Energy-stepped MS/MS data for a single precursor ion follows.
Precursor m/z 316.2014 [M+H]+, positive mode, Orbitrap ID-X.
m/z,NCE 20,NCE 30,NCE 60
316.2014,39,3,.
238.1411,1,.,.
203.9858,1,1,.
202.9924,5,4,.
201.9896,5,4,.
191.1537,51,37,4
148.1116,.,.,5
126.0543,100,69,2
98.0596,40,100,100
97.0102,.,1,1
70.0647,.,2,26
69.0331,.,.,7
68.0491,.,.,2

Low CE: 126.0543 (C6H8NO2+) most intense. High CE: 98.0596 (C5H8NO+) most intense.
FRAGMENTS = 191.1537 C12H19N2+, 126.0543 C6H8NO2+, 98.0596 C5H8NO+, 70.0647 C4H8N+
FORMULA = C18H25N3O2
SMILES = Cc1cccc(C)c1N1CCN(C(=O)CN2CCCC2=O)CC1
